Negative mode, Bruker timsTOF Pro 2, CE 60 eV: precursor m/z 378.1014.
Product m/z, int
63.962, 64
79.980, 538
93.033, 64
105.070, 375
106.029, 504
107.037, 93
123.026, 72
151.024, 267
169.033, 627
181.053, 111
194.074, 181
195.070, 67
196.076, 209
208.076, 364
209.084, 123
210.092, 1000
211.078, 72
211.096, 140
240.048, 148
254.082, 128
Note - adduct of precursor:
[M-H]-
What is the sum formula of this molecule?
C18H21NO6S
What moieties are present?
carboxylic acid, alcohol, aniline nitrogen, sulfonamide, benzene ring
Structure, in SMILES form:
Cc1ccc(S(=O)(=O)Nc2ccc(C(=O)O)cc2OCCCO)c(C)c1
